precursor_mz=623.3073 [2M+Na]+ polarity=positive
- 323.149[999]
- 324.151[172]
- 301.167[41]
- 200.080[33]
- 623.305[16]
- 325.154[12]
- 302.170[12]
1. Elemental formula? C16H20N4O2
2. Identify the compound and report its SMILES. C=CCN1CCC(n2nc(CC)c(CC)c(C#N)c2=O)C1=O
3. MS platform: Bruker timsTOF Pro 2
4. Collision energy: stepped 20/40/60 eV
5. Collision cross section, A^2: 243.2
